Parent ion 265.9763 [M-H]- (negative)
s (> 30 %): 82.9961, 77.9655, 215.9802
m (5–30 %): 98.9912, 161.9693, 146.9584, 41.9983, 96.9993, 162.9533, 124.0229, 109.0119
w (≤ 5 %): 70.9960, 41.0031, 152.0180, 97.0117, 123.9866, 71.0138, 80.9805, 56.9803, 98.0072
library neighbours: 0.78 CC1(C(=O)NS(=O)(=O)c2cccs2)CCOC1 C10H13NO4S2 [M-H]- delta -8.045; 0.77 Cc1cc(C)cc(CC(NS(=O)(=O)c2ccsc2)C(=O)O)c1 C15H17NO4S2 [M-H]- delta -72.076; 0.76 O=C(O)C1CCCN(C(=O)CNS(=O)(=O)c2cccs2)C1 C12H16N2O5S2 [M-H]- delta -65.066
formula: C8H7F2NO3S2
precursor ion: C8H6F2NO3S2-
fragments: 215.9802 C7H6NO3S2-; 161.9693 C4H4NO2S2-; 146.9584 C4H3O2S2-; 82.9961 C4H3S-; 77.9655 NO2S-; 41.9983 CNO-
smiles: s1cccc1S(=O)(=O)NC(=O)C1CC1(F)F
instrument: Orbitrap ID-X
collision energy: NCE 60%
